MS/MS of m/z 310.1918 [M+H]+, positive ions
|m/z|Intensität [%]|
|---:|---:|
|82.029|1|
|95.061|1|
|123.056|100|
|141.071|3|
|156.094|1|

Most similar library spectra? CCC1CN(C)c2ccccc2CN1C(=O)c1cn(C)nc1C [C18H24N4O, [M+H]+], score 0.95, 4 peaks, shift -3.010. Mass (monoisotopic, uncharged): 309.1841. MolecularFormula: C19H23N3O. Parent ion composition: C19H24N3O+. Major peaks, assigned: 141.071 C11H9+; 123.056 C6H7N2O+. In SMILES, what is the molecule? Cc1cccc(C2=CCN(C(=O)c3cnn(C)c3C)CC2)c1C. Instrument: Bruker timsTOF Pro 2. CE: 60 eV. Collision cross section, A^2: 182.6.
